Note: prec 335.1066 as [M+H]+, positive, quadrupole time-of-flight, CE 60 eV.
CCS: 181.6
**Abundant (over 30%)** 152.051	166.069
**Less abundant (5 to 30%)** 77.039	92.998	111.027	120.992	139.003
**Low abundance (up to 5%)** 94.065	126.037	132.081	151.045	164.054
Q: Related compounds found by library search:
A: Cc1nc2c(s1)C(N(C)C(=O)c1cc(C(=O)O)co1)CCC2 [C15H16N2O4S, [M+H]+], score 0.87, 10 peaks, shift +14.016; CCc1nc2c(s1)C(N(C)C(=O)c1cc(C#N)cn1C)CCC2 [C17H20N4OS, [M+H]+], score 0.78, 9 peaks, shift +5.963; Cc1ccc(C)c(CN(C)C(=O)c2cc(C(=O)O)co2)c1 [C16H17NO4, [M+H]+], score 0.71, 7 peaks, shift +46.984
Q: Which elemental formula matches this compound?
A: C16H18N2O4S
Q: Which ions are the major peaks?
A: 166.069 C9H12NS+; 139.003 C6H3O4+; 92.998 C5HO2+
Q: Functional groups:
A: carboxylic acid; amide; furan; thiazole
Q: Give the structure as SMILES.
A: CCc1nc2c(s1)C(N(C)C(=O)c1cc(C(=O)O)co1)CCC2
Q: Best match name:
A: 5-[(2-ethyl-4,5,6,7-tetrahydro-1,3-benzothiazol-7-yl)(methyl)carbamoyl]furan-3-carboxylic acid
